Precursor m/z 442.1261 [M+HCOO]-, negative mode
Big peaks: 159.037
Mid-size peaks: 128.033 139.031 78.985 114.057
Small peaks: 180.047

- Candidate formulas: C18H21F2N3O3S (+1.8 ppm), C11H24N7O5PS (-4.6 ppm), C12H26F3N3O4S2 (-9.5 ppm); 140 CHNOPSFCl formulas within 10 ppm
- Formula: C18H21F2N3O3S
- What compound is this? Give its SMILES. CS(=O)(=O)CC1CCC(NC(=O)c2ccn(-c3ccc(F)cc3F)n2)CC1
- Instrument: Bruker timsTOF Pro 2
- Energy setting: 60 eV
- CCS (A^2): 202.9
